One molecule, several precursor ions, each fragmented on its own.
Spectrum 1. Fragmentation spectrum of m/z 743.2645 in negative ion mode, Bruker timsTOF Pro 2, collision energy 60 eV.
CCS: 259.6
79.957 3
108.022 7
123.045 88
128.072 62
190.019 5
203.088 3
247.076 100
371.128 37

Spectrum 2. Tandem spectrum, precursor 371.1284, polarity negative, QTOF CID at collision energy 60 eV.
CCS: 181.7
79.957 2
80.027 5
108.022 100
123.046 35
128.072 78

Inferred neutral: 372.1359 from 743.2645 as [2M-H]-, 372.1357 from 371.1284 as [M-H]-
{"formula": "C16H24N2O6S", "fragments": "from the [M-H]- precursor, 128.072 C6H10NO2-; 123.046 C7H7O2-; 108.022 C6H4O2-; 80.027 C5H4O-", "smiles": "c1ccc(OC)cc1OC(C)CNS(=O)(=O)N1CCC(C(=O)O)CC1"}
